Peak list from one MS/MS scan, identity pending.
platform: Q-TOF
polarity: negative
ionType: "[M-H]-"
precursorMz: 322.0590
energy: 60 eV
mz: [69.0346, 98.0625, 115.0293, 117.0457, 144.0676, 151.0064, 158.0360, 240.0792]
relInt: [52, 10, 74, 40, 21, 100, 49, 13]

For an [M-H]- ion, the uncharged species has mass 322.0590 + 1.0073 = 323.0663 Da.
72 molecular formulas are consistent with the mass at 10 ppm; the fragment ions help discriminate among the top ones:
C11H16F2N3O2PS -1.9 ppm, 100%
C13H14N3O5P -2.6 ppm, 100%
C14H14ClN3O4 -3.1 ppm, 100%
C13H11F2N5OS +3.2 ppm, 100%
C11H13F3N3O3P +5.0 ppm, 100%
Tied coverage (C14H14ClN3O4 / C13H14N3O5P). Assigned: C14H14ClN3O4 | -3.1 ppm | RDBE 9
Taking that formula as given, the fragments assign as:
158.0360 C8H4N3O-, loss of C6H9ClO3
151.0064 C7H4ClN2-, loss of C7H9NO4
117.0457 C7H5N2-, loss of C7H8ClNO4
115.0293 C7H3N2-, loss of C7H10ClNO4
69.0346 C4H5O-, loss of C10H8ClN3O3
Product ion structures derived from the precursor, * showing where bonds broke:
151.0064 *c1cnn2cccc(Cl)c12
117.0457 *c1cccn2ncc(*)c12
115.0293 *c1cccn2ncc(*)c12
Compound: 1-{4-chloropyrazolo[1,5-a]pyridine-3-carbonyl}-4-hydroxypiperidine-4-carboxylic acid. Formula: C14H14ClN3O4. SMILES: O=C(c1cnn2cccc(Cl)c12)N1CCC(O)(C(=O)O)CC1.
